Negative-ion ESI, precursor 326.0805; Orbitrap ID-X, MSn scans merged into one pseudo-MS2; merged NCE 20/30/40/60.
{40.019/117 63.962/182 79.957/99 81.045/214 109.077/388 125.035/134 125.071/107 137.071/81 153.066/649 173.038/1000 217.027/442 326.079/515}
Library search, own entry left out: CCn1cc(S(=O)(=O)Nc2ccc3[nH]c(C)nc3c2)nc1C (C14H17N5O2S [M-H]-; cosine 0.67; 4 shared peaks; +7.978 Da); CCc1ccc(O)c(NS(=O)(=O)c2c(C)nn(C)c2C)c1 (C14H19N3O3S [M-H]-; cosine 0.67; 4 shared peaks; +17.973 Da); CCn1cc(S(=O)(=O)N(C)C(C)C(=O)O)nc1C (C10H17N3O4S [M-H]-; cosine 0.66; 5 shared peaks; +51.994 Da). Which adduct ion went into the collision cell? [M-H]-. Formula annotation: C13H17N3O5S. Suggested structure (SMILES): CCN1C=C(C(=O)OCc2c(C)noc2C)C(C)=NS1(=O)=O. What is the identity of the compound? (3,5-DIMETHYL-4-ISOXAZOLYL)METHYL 2-ETHYL-5-METHYL-2H-1,2,6-THIADIAZINE-4-CARBOXYLATE 1,1-DIOXIDE.
